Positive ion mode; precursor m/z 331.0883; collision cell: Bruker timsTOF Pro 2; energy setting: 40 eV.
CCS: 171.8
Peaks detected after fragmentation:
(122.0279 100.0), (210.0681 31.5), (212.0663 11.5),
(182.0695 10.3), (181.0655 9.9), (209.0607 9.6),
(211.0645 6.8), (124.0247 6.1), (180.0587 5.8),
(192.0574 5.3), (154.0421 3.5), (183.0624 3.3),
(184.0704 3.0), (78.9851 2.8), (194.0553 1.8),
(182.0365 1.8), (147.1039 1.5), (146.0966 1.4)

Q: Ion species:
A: [M+H]+
Q: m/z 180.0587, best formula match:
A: C10H11ClN+
Q: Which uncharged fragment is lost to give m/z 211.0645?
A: C4H8O2S
Q: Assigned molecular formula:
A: C14H19ClN2O3S
Q: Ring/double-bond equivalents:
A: 6
Q: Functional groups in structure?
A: amide, sulfonamide, benzene ring, aryl chloride
Q: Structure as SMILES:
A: Cc1cc(Cl)cc2c1N(C(=O)CN(C)S(C)(=O)=O)CCC2
Q: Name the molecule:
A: N-[2-(6-chloro-8-methyl-1,2,3,4-tetrahydroquinolin-1-yl)-2-oxoethyl]-N-methylmethanesulfonamide
